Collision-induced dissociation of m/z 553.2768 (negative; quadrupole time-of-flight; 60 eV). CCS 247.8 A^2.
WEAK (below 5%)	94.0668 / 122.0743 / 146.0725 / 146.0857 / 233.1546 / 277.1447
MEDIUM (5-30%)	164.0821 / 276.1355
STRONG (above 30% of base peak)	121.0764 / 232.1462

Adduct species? [2M-H]-. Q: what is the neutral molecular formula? C14H19N3O3. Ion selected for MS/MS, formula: C28H37N6O6-. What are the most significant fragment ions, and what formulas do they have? 276.1355 C14H18N3O3-, 232.1462 C13H18N3O-, 164.0821 C8H10N3O-, 121.0764 C7H9N2-. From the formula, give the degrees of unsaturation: 7. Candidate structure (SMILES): Cc1nc(C)c(C(=O)N2CC(C)C(C(=O)O)C2)nc1C.
